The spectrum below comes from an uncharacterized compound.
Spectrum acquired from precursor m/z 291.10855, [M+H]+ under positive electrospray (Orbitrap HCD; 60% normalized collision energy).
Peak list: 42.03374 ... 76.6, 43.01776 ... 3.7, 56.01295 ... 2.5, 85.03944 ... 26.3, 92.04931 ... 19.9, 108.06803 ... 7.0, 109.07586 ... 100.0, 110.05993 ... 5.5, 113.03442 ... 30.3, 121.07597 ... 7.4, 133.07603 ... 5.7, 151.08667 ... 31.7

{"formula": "C13H14N4O4", "smiles": "CC(=O)Nc1ccc(NC(=O)CN2CC(=O)NC2=O)cc1"}
